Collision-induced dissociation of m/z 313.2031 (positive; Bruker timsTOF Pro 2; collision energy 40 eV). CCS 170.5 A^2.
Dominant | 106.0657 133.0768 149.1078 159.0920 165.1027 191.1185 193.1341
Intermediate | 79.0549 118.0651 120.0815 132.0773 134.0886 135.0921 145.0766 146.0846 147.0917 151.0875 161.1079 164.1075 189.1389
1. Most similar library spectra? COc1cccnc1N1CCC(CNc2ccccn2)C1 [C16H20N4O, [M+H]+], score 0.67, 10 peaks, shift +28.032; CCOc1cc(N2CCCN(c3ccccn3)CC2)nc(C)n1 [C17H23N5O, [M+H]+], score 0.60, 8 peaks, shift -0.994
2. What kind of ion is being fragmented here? [M+H]+
3. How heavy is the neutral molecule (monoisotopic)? 312.1950
4. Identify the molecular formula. C18H24N4O
5. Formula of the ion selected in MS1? C18H25N4O+
6. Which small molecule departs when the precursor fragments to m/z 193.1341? C7H8N2
7. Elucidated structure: COCc1nccc(C2CCCN(Cc3ncccc3C)C2)n1
